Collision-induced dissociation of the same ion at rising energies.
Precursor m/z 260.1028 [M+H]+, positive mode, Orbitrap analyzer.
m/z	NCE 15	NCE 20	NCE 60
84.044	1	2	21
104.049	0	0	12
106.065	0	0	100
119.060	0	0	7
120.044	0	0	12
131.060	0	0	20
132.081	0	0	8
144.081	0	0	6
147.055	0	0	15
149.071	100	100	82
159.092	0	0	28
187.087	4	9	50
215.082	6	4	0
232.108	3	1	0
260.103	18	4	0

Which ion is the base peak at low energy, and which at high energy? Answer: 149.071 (C8H9N2O+) and 106.065 (C7H8N+), respectively.
1. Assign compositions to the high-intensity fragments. 187.087 C11H11N2O+; 159.092 C10H11N2+; 149.071 C8H9N2O+; 147.055 C8H7N2O+; 131.060 C8H7N2+; 120.044 C7H6NO+; 106.065 C7H8N+; 104.049 C7H6N+
2. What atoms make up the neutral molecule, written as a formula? C13H13N3O3
3. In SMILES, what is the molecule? Nc1cccc2c1CN(C1CCC(=O)NC1=O)C2=O
4. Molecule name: Lenalidomide
